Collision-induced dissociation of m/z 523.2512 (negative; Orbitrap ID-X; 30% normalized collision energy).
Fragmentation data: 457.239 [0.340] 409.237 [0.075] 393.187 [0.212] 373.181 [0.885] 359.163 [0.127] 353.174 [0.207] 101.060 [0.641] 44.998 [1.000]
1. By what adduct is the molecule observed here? [M+HCOO]-
2. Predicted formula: C27H36F2O5
3. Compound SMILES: CCCCC(=O)OCC(=O)C1C(C)CC2C3CC(F)C4=CC(=O)C=CC4(C)C3(F)C(O)CC21C
4. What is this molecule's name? diflucortolone valerate
